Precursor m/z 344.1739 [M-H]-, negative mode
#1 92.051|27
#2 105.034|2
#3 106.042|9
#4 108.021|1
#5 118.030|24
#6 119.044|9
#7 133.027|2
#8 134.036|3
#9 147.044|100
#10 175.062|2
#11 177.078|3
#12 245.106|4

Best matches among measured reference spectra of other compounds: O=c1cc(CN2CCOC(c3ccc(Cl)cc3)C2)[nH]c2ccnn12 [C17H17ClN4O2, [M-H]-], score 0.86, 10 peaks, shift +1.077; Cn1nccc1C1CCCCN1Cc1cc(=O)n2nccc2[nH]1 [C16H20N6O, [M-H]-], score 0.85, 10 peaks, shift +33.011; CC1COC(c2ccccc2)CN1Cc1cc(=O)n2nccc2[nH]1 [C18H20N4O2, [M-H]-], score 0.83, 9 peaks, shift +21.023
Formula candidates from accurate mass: C10H29ClN7O2P (+0.8 ppm), C16H28ClN3O3 (-2.2 ppm), C17H23N5O3 (+3.1 ppm), C12H21F2N9O (-7.3 ppm); 36 CHNOPSFCl formulas within 10 ppm
Give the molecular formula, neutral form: C17H23N5O3
Structural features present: amide, alcohol, tertiary amine, piperidine, pyrrolidine, pyrazole, pyrimidine
In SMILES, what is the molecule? O=C(N1CCCC1)C1(O)CCCN(Cc2cc(=O)n3nccc3[nH]2)C1
Instrument: Bruker timsTOF Pro 2
Energy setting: 60 eV
CCS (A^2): 180.3
